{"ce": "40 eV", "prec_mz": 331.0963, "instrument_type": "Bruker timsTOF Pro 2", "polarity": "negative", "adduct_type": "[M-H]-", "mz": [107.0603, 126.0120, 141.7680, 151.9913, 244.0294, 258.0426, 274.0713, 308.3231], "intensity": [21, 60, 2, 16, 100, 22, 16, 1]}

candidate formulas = C16H17ClN4O2 (-1.3 ppm), C12H10F2N10 (-6.7 ppm), C14H18F2N2O3S (+8.9 ppm); 76 CHNOPSFCl formulas within 10 ppm
formula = C16H17ClN4O2
precursor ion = C16H16ClN4O2-
smiles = CCNC(=O)CNc1ccc(C(=O)Nc2cccc(Cl)c2)cn1
